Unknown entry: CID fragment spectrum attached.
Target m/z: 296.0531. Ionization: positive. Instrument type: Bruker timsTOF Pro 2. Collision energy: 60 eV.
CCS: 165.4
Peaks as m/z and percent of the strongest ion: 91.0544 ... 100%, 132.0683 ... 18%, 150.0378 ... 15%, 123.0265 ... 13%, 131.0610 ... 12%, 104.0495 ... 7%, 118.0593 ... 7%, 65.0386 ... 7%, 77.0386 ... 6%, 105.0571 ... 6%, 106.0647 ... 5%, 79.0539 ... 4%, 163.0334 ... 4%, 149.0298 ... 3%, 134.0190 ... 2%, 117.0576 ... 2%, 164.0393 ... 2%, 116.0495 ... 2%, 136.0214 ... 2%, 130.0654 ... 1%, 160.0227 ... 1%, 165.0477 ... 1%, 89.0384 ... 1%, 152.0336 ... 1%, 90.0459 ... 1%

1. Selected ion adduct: [M+H]+
2. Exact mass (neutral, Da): 295.0449
3. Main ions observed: 104.0495 C7H6N+, 91.0544 C7H7+, 77.0386 C6H5+
4. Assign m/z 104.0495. C7H6N+
5. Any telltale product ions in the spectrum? 77.0386 = phenyl
6. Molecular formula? C12H13N3O2S2
7. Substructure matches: ester, methoxy, aniline nitrogen, thioether, benzene ring
8. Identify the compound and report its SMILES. COC(=O)CSc1nnc(Nc2cccc(C)c2)s1
